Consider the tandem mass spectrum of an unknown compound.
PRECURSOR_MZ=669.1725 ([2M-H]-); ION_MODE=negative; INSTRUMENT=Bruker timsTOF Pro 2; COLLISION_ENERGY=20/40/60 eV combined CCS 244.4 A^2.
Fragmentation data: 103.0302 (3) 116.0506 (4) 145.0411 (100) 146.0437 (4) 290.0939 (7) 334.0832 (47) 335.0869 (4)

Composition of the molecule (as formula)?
C18H13N3O4
Can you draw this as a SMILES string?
n1ccc(-c2cc(C(=O)N3CC(C(=O)O)c4ccccc43)no2)cc1
